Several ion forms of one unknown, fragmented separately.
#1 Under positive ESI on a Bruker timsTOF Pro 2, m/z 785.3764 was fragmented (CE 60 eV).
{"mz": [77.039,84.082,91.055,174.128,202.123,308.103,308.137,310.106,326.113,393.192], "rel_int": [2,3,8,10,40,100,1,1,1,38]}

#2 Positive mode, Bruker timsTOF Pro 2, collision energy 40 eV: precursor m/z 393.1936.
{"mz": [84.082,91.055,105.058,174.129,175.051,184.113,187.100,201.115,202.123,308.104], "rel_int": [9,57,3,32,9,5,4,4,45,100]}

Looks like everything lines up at 392.1846 from 785.3764 as [2M+H]+; 392.1863 from 393.1936 as [M+H]+ neutral.
Molecular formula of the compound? C22H24N4O3. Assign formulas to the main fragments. from the [2M+H]+ precursor, 393.192 C22H25N4O3+, 308.103 C17H14N3O3+, 202.123 C13H16NO+, 174.128 C12H16N+, 91.055 C7H7+. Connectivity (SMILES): Cc1cc(C(=O)NCc2ccc(C(=O)N3CCCCC3)cc2)c2c(C)noc2n1.
